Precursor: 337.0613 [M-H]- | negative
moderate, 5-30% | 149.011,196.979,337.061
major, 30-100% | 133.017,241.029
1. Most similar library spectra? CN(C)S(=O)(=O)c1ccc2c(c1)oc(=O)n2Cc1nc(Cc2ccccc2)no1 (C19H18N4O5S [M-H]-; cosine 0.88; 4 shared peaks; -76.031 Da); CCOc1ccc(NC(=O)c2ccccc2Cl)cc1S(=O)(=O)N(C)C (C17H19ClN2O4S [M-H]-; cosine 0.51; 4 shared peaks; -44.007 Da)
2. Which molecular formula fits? C13H14N4O5S
3. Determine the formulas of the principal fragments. 241.029 C9H9N2O4S-
4. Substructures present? sulfonamide; benzene ring
5. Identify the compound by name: N,N-dimethyl-3-[(3-methyl-1,2,4-oxadiazol-5-yl)methyl]-2-oxo-2,3-dihydro-1,3-benzoxazole-6-sulfonamide
6. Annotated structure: n1c(C)noc1Cn1c(=O)oc2cc(S(=O)(=O)N(C)C)ccc21
7. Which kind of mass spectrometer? Bruker timsTOF Pro 2
8. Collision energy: 20/40/60 eV combined
9. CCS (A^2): 174.5
